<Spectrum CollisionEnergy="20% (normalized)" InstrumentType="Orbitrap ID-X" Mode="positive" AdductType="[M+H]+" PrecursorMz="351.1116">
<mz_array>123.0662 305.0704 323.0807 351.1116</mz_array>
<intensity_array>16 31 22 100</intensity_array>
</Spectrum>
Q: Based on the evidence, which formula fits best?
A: C15H18N4O4S
Q: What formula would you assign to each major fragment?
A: 323.0807 C13H15N4O4S+; 305.0704 C13H13N4O3S+; 123.0662 C5H7N4+
Q: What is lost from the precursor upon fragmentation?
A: C2H4 (ethylene) to 323.0807, C2H6O (ethanol) to 305.0704
Q: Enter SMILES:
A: CCOC(=O)c1cc(S(=O)(=O)N2CCn3cnnc3C2)ccc1C
